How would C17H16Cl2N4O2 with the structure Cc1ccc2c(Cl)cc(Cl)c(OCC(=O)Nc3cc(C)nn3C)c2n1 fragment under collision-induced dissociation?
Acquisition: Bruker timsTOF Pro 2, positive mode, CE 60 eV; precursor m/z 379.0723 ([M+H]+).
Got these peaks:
239.9987,1.00 <C11H8Cl2NO+>|237.9827,0.09 <C11H6Cl2NO+>|227.9979,0.12 <C10H8Cl2NO+>|226.9911,0.22|210.9961,0.22|209.9882,0.09 <C10H6Cl2N+>|198.9962,0.18|183.9732,0.06 <C8H4Cl2N+>|182.9772,0.09|177.0341,0.05|176.0263,0.07 <C10H7ClN+>|175.0191,0.14|174.0117,0.05 <C10H5ClN+>|164.0271,0.10 <C9H7ClN+>|138.0672,0.06|124.0879,0.14 <C6H10N3+>|112.0877,0.05 <C5H10N3+>|110.0721,0.31 <C5H8N3+>|95.0611,0.08 <C5H7N2+>
